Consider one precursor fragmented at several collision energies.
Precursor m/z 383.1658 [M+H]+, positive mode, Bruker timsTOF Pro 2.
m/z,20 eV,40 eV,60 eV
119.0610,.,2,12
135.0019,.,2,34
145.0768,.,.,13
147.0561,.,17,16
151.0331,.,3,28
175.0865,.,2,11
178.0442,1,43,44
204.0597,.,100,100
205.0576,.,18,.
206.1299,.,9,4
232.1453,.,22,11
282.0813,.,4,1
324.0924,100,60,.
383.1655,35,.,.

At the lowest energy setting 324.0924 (C16H14N5OS+) is the base peak; at the highest, 204.0597 (C10H10N3S+) is.
FRAGMENTS: 324.0924 C16H14N5OS+; 232.1453 C13H18N3O+; 204.0597 C10H10N3S+; 178.0442 C8H8N3S+; 175.0865 C10H11N2O+; 147.0561 C8H7N2O+; 145.0768 C9H9N2+; 135.0019 C6H3N2S+
FORMULA: C19H22N6OS
SMILES: CCCNC(=O)c1ccc(N2CCN(c3ncnc4sccc34)CC2)nc1
